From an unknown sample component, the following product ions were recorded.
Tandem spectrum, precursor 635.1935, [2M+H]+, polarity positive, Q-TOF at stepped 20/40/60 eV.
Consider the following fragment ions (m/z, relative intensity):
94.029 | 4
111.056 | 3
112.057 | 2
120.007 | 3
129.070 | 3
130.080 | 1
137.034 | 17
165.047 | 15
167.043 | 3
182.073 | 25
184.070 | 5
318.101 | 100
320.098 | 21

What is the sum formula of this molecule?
C16H16ClN3O2
Substructures:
amide; benzene ring; aryl chloride
Tentative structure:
NC(=O)c1c[nH]c(C(=O)NCC2(c3cccc(Cl)c3)CC2)c1
